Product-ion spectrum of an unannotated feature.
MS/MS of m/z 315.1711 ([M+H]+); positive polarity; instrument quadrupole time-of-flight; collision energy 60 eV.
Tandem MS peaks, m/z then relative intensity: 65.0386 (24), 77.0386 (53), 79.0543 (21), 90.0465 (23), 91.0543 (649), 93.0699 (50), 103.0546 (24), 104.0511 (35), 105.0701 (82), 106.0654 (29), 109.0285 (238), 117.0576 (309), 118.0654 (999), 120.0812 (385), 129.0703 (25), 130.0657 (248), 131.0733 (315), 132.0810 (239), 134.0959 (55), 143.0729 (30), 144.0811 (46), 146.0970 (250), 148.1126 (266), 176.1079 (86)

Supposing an [M+H]+ ion, M works out to 315.1711 - 1.0073 = 314.1638 Da.
Accurate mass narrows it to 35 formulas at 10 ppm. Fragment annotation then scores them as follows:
C18H22N2O3 +2.5 ppm, 97%
C12H23N6O2P +5.8 ppm, 97%
C11H19FN8O2 +7.4 ppm, 99%
C13H20F2N6O -9.0 ppm, 93%
Result: C18H22N2O3 (+2.5 ppm, RDBE 9). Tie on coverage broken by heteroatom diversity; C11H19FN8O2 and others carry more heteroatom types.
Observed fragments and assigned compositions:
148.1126 C10H14N+, loss of C8H9NO3
146.0970 C10H12N+, loss of C8H11NO3
131.0733 C9H9N+, loss of C9H14NO3
120.0812 C8H10N+, loss of C10H13NO3
118.0654 C8H8N+, loss of C10H15NO3
117.0576 C8H7N+, loss of C10H16NO3
91.0543 C7H7+, loss of C11H16N2O3; benzyl/tropylium
Assign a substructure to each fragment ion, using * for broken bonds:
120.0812 *c1ccccc1CN(*)C
118.0654 *c1ccccc1CN(*)C
117.0576 *c1ccccc1CN(*)C
91.0543 *Cc1ccccc1*
In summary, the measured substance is Cc1ccc(C(=O)N(C)Cc2ccccc2N2CCOCC2)o1, of composition C18H22N2O3.
